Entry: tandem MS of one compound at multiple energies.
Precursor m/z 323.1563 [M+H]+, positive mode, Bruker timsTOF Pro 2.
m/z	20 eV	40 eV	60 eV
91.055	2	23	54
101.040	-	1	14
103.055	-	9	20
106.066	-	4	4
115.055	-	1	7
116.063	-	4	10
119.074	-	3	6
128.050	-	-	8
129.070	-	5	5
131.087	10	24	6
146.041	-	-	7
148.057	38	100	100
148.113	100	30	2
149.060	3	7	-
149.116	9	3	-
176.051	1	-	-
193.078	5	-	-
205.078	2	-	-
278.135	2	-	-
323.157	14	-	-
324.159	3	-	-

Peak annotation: 148.057 C9H7FN+. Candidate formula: C20H19FN2O. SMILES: O=C(Cc1c[nH]c2ccc(F)cc12)NCC1(c2ccccc2)CC1.
